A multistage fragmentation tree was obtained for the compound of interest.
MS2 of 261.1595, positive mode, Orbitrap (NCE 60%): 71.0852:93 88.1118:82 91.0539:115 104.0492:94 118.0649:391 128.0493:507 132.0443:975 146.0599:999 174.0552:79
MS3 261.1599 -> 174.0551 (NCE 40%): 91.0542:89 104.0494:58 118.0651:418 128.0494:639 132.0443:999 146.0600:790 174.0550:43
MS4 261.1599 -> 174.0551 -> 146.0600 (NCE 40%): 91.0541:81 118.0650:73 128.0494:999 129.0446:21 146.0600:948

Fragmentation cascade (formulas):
C15H21N2O2+ -(C5H13N)-> C10H8NO2+ -(CO)-> C9H8NO+
1. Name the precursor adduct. [M+H]+
2. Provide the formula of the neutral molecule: C15H20N2O2
3. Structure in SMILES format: CC(C)CCNC(C(=O)O)c1c[nH]c2ccccc12
